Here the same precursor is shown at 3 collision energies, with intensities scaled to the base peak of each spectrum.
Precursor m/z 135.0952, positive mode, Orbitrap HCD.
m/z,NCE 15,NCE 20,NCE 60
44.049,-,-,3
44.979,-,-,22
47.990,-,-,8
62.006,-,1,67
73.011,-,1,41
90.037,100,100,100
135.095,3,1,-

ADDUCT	[M+H]+
FRAGMENTS	90.037 C3H8NS+, 73.011 C3H5S+, 44.979 CHS+
FORMULA	C5H14N2S
CLASS	Amines
SMILES	NCCCNCCS
